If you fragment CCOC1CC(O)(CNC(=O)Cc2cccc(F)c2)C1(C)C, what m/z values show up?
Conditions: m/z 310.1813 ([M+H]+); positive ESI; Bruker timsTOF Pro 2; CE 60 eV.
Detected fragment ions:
68.049 5
77.038 33
80.050 4
83.030 12
91.055 20
93.070 16
94.066 22
95.073 19
108.081 3
109.045 100
110.097 10
111.081 5
CCS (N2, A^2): 172.9
